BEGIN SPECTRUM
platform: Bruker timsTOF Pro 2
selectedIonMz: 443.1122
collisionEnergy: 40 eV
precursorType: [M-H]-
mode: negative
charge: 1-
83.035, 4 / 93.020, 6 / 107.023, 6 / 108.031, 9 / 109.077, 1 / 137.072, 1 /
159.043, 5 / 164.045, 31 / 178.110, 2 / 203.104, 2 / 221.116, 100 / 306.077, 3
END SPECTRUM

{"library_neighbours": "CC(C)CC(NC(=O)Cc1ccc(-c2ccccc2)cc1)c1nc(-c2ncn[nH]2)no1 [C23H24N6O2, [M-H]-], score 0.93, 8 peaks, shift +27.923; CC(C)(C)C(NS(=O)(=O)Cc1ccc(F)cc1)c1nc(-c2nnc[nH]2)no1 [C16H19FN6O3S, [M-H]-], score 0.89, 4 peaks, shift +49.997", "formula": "C17H19F3N6O3S", "fragments": "221.116 C9H13N6O-; 159.043 C8H6F3-; 108.031 C3H2N5-", "smiles": "CC(C)CC(NS(=O)(=O)Cc1cccc(C(F)(F)F)c1)c1nc(-c2nnc[nH]2)no1"}
